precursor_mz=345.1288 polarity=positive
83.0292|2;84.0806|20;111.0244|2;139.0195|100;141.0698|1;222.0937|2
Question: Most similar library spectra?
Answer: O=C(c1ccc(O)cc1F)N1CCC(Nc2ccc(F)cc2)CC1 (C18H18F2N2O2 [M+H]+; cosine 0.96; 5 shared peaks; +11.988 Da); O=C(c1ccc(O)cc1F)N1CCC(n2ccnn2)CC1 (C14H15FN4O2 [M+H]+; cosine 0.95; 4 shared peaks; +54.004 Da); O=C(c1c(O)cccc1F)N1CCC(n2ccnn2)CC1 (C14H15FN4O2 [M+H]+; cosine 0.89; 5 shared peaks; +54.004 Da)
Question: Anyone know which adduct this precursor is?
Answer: [M+H]+
Question: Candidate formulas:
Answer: C14H19F2N4O2P (+0.4 ppm), C15H21FN2O4S (+2.7 ppm), C7H17F5N6O4 (-4.7 ppm), C14H24Cl2F2N2O (-5.4 ppm); 83 CHNOPSFCl formulas within 10 ppm
Question: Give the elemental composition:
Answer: C15H21FN2O4S
Question: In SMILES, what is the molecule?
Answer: CCS(=O)(=O)N(C)C1CCN(C(=O)c2ccc(O)cc2F)CC1
Question: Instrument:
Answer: Bruker timsTOF Pro 2
Question: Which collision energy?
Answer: 40 eV
Question: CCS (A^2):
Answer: 176.3
